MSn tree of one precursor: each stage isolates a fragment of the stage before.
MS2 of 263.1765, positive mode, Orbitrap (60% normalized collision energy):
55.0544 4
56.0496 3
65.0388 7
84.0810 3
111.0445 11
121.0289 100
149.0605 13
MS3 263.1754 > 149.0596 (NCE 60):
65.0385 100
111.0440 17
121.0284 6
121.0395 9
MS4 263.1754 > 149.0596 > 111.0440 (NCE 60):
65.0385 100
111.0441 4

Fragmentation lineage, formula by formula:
C15H23N2O2+ -(C6H14N2)-> C9H9O2+ -(C3H2)-> C6H7O2+
What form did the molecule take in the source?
[M+H]+
Which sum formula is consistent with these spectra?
C15H22N2O2
Output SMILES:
CCOc1ccc(C(=O)N(C)C2CCNCC2)cc1
